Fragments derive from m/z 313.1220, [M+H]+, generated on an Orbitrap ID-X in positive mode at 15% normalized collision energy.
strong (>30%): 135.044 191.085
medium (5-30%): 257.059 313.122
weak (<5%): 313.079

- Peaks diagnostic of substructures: 135.044 = methylenedioxybenzyl or methoxybenzoyl
- Write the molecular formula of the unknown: C14H20N2O4S
- What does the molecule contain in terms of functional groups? sulfonamide, benzene ring
- What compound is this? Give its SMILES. C1CCCN(S(=O)(=O)NCc2ccc3c(c2)OCO3)CC1
